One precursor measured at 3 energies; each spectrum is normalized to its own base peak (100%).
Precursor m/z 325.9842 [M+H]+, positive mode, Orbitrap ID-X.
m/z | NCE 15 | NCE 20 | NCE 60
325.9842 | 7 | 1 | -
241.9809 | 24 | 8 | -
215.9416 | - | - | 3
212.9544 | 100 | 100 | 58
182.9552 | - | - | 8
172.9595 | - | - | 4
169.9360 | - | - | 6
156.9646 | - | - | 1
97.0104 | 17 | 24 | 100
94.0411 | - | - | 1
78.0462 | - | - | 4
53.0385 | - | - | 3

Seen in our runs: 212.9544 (C8H6BrO2+) tops the low-energy scan, 97.0104 (C5H5S+) tops the high-energy scan.
Propose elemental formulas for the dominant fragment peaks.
241.9809 C9H9BrNO2+; 212.9544 C8H6BrO2+; 97.0104 C5H5S+
Assigned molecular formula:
C13H12BrNO2S
Connectivity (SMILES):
c1(CNC(=O)c2cc(Br)ccc2OC)cccs1
